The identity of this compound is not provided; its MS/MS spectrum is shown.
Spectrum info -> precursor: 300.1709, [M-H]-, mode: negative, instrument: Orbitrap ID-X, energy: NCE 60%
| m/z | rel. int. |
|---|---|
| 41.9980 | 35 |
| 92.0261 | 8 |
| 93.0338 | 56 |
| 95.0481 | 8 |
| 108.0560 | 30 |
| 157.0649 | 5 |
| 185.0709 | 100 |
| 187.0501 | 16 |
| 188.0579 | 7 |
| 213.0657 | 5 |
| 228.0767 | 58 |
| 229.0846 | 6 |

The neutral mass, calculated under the [M-H]- assumption, is 300.1709 + 1.0073 = 301.1782 Da.
For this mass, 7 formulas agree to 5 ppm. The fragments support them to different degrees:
C10H20FN9O +2.3 ppm, 72%
C17H23N3O2 -2.8 ppm, 100%
C8H25FN7O2P -3.2 ppm, 68%
C17H23N3O2 accounts for the largest share of fragment intensity and is selected (-2.8 ppm, RDBE 8).
Identify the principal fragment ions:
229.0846 C12H11N3O2-, loss of C5H11
228.0767 C12H10N3O2-, loss of C5H12
185.0709 C11H9N2O-, loss of C6H13NO
108.0560 C5H6N3-, loss of C12H16O2
95.0481 C4H5N3-, loss of C13H17O2
93.0338 C6H5O-, loss of C11H17N3O
41.9980 CNO-, loss of C16H22N2O; cyanate
Fragment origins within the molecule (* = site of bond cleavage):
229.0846 *Oc1ccc(C(=O)Nc2cc(C)nn2C)cc1
228.0767 *Oc1ccc(C(=O)Nc2cc(C)nn2C)cc1
108.0560 *Nc1cc(C)nn1C
93.0338 *Oc1ccc(*)cc1
Result: N-(1,3-dimethyl-1H-pyrazol-5-yl)-4-(pentyloxy)benzamide | C17H23N3O2 | CCCCCOc1ccc(C(=O)Nc2cc(C)nn2C)cc1
